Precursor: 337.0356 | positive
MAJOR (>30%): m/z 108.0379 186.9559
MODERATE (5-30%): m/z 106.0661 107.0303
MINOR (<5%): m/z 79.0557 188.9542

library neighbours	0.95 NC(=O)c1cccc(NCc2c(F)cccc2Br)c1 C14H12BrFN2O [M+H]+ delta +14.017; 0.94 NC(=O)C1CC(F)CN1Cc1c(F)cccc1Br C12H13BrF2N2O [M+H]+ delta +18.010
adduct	[M+H]+
formula	C15H14BrFN2O
fragments	186.9559 C7H5BrF+; 108.0379 C7H5F+; 107.0303 C7H4F+
smiles	c1c(F)ccc(CNC(C(N)=O)c2ccccc2)c1Br
instrument	Bruker timsTOF Pro 2
collision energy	60 eV
